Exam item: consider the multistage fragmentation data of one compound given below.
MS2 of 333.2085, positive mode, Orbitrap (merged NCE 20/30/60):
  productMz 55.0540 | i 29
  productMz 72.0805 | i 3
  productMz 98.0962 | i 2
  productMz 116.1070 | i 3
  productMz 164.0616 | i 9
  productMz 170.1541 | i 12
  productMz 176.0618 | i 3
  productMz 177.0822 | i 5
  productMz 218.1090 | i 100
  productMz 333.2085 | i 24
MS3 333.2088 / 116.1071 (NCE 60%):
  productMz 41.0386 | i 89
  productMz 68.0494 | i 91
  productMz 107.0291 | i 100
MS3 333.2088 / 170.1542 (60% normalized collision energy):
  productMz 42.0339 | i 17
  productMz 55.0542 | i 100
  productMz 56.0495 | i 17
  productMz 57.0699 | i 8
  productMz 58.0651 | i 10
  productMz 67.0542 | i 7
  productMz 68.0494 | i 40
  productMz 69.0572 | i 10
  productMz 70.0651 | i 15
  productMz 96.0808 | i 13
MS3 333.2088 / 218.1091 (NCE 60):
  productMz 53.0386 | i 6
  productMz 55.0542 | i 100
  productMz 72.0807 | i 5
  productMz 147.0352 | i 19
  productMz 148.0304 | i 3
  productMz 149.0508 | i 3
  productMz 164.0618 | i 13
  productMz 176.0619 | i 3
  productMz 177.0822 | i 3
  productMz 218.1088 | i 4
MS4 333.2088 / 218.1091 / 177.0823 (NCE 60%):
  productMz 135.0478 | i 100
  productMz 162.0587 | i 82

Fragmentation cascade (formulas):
C18H26FN4O+, minus C12H12FN3 gives C6H14NO+
C18H26FN4O+, minus C8H6FN3 gives C10H20NO+
C18H26FN4O+, minus C6H13NO gives C12H13FN3+, minus C2H3N gives C10H10FN2+
Adduct: [M+H]+
Formula: C18H25FN4O
Smiles: CC1CN(C(C)(C)CNc2ncnc3ccc(F)cc23)CC(C)O1
